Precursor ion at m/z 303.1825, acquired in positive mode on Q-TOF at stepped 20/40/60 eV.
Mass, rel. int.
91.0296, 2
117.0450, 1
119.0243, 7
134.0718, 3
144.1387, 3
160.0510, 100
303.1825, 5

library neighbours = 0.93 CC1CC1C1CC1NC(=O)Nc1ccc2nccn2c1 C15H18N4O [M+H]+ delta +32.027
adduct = [M+H]+
formula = C16H22N4O2
fragments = 160.0510 C8H6N3O+, 144.1387 C8H18NO+, 134.0718 C7H8N3+
groups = alcohol; urea; pyridine; imidazole
smiles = O=C(NCCC1CCCCC1O)Nc1ccc2nccn2c1
